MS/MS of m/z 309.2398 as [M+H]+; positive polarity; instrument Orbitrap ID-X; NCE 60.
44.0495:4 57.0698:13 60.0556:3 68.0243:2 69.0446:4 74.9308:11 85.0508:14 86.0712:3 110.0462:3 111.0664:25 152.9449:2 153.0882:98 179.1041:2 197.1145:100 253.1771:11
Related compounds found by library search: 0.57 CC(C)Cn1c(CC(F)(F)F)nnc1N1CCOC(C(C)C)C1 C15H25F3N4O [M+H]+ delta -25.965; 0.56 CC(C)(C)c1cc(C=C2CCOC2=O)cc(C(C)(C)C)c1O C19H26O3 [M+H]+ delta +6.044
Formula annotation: C15H28N6O
Write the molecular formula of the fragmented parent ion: C15H29N6O+
Annotate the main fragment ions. 253.1771 C11H21N6O+, 197.1145 C7H13N6O+, 57.0698 C4H9+
Do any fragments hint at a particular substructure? 57.0698 = butyl cation
Q: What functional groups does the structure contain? morpholine
Translate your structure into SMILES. CCC(C)Nc1nc(NC(C)(C)C)nc(N2CCOCC2)n1
